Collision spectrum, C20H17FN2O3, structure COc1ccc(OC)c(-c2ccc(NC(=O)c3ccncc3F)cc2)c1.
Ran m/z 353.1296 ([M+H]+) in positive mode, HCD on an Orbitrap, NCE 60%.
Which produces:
x: 124.0194; relInt: 100; annotation: C6H3FNO+ / x: 98.0401; relInt: 70; annotation: C5H5FN+ / x: 96.0244; relInt: 25; annotation: C5H3FN+ / x: 97.0322; relInt: 23; annotation: C5H4FN+ / x: 201.0550; relInt: 13 / x: 214.0867; relInt: 9; annotation: C13H12NO2+ / x: 198.0917; relInt: 7; annotation: C13H12NO+ / x: 199.0631; relInt: 6 / x: 303.0772; relInt: 6; annotation: C18H11N2O3+ / x: 305.0729; relInt: 6; annotation: C18H10FN2O2+ / x: 129.0221; relInt: 5 / x: 183.0445; relInt: 5 / x: 198.0679; relInt: 5; annotation: C13H10O2+ / x: 323.0831; relInt: 4; annotation: C18H12FN2O3+ / x: 183.0680; relInt: 4; annotation: C12H9NO+ / x: 182.0603; relInt: 4; annotation: C12H8NO+
